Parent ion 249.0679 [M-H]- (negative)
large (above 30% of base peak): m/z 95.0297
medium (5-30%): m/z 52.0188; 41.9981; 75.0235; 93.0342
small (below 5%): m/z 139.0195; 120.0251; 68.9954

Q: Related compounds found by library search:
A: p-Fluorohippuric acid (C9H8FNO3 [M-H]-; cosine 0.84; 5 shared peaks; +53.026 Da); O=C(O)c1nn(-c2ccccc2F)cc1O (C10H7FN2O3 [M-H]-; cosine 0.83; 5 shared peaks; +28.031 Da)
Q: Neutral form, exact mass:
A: 250.0754
Q: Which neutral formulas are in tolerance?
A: C9H16Cl2N4 (-0.1 ppm), C12H11FN2O3 (-0.8 ppm), C7H11F5N2O2 (+4.4 ppm), C7H14F4N2OS (-4.5 ppm); 13 CHNOPSFCl formulas within 5 ppm
Q: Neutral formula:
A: C12H11FN2O3
Q: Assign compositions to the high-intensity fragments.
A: 120.0251 C7H3FN-; 95.0297 C6H4F-; 75.0235 C6H3-; 52.0188 C3H2N-; 41.9981 CNO-
Q: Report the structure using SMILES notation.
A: O=C(O)C1=NN(Cc2ccc(F)cc2)C(=O)CC1
Q: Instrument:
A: Orbitrap ID-X
Q: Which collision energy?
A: 60% (normalized)
